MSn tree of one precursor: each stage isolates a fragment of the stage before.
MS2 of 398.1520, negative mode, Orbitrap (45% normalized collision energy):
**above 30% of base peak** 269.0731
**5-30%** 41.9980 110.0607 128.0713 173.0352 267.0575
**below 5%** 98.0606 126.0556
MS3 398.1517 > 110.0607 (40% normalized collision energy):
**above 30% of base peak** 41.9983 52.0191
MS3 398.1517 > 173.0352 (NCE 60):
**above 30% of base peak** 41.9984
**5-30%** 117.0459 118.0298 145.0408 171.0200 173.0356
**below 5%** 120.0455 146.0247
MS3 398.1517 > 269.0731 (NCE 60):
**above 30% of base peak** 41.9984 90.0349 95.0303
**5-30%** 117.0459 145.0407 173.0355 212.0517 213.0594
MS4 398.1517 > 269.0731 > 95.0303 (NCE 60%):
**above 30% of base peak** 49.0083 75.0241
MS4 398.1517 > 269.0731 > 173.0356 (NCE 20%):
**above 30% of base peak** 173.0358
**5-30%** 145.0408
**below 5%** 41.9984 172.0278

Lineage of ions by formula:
C21H21FN3O4- -(C15H13FN2O3)-> C6H8NO-
C21H21FN3O4- -(C12H16FNO2)-> C9H5N2O2-
C21H21FN3O4- -(C6H11NO2)-> C15H10FN2O2- -(C9H6N2O2)-> C6H4F-
C21H21FN3O4- -(C6H11NO2)-> C15H10FN2O2- -(C6H5F)-> C9H5N2O2-
ADDUCT	[M-H]-
FORMULA	C21H22FN3O4
SMILES	NC(=O)C1(CNC(=O)c2cccc(NC(=O)c3ccc(F)cc3)c2)CCOCC1
